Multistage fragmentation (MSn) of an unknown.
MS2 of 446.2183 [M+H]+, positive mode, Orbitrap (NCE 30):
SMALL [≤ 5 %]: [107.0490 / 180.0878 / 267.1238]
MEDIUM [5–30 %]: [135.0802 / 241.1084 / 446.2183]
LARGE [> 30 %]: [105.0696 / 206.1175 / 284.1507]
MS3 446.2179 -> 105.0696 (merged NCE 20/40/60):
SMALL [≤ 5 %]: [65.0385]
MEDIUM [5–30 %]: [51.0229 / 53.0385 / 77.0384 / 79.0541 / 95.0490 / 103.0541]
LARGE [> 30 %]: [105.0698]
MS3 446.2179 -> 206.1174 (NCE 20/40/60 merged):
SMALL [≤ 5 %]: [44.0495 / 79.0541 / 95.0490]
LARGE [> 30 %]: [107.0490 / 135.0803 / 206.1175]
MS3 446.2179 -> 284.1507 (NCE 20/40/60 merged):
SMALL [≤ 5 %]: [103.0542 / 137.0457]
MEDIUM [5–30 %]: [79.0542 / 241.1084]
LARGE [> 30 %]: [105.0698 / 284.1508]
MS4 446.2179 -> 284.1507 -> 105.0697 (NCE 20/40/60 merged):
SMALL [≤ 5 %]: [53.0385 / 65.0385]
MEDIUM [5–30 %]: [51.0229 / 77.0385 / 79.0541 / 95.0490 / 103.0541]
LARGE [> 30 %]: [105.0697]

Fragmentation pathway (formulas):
C25H28N5O3+ -(C17H19N5O3)-> C8H9+
C25H28N5O3+ -(C13H12N4O)-> C12H16NO2+
C25H28N5O3+ -(C10H10O2)-> C15H18N5O+ -(C7H9N5O)-> C8H9+
Which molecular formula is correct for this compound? C25H27N5O3. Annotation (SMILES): CCOc1ccc(CC(=O)NCCn2ncc3c(=O)n(Cc4ccccc4C)cnc32)cc1.
